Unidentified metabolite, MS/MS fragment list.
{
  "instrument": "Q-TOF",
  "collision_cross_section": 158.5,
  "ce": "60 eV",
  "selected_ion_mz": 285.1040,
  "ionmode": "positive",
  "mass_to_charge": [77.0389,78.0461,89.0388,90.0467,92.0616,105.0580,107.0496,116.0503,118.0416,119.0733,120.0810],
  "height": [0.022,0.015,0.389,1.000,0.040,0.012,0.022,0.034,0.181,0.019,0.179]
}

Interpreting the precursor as [M+H]+ gives M = 285.1040 - 1.0073, i.e. 284.0967 Da.
Accurate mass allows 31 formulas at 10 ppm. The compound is C16H13FN2O2 (+2.2 ppm, 11 rings plus double bonds).
Formulas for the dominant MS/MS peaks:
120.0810 C8H10N+, loss of C8H4FNO2
118.0416 C8H6O+, loss of C8H8FN2O
92.0616 C7H8+, loss of C9H6FN2O2
90.0467 C7H6+, loss of C9H8FN2O2
89.0388 C7H5+, loss of C9H9FN2O2
Explained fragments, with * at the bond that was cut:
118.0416 *Cc1ccc(C(*)=O)cc1
92.0616 *Cc1ccc(*)cc1
90.0467 *Cc1ccc(*)cc1
89.0388 *Cc1ccc(*)cc1
Everything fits CNC(=O)c1ccc(COc2cccc(F)c2C#N)cc1, a C16H13FN2O2 molecule.
